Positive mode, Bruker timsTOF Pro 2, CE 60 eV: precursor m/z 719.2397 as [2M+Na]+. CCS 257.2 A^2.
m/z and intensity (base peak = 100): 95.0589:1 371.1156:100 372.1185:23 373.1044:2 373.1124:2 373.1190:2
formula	C16H20N4O3S
precursor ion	C32H40N8NaO6S2+
smiles	CC(C)c1nnc(C2CN(C(=O)c3scnc3C3CC3)CCO2)o1
name	4-(4-cyclopropyl-1,3-thiazole-5-carbonyl)-2-[5-(propan-2-yl)-1,3,4-oxadiazol-2-yl]morpholine
